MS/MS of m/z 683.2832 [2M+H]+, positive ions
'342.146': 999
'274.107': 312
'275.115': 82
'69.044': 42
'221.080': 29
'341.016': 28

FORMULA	C18H19N3O4
SMILES	COc1ccc2c(CC(=O)NCCCn3ccnc3)cc(=O)oc2c1
INSTRUMENT	Bruker timsTOF Pro 2
COLLISION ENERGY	40 eV
CCS	242.4
